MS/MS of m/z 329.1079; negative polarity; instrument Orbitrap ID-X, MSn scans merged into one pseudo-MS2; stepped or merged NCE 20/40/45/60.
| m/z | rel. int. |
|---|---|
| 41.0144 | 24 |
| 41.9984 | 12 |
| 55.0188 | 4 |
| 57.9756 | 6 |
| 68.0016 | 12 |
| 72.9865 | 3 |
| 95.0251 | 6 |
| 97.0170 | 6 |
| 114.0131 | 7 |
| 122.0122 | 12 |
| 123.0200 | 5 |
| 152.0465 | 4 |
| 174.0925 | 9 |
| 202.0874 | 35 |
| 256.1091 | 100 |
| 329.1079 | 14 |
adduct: [M-H]-
formula: C16H18N4O2S
groups: amide, lactam, benzene ring
smiles: Cc1nnc(NC(=O)C2CC(=O)N(C(C)c3ccccc3)C2)s1
